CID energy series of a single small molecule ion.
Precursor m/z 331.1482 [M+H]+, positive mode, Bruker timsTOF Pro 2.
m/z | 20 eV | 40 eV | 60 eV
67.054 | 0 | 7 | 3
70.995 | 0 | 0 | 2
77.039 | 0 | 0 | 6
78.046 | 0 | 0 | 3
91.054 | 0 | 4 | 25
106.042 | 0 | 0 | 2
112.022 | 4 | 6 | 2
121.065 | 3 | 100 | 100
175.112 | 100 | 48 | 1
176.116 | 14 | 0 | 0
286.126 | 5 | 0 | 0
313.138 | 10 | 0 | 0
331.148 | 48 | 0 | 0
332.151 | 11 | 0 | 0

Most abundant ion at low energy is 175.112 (C12H15O+); at high energy it is 121.065 (C8H9O+).
1. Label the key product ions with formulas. 175.112 C12H15O+; 121.065 C8H9O+; 91.054 C7H7+
2. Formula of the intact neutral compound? C18H22N2O2S
3. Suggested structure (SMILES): COc1cccc(C2(C(=O)NCc3csc(C)n3)CCCC2)c1
